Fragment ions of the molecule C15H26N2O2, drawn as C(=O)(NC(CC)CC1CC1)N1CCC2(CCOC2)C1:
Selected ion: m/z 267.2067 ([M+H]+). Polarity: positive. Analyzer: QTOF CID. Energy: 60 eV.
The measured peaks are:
81.070 100
77.039 99
79.055 88
91.055 65
93.071 31
82.067 28
126.056 27
83.050 19
80.050 17
111.082 15
83.086 12
67.055 12
110.098 12
124.077 9
69.033 9
126.092 8
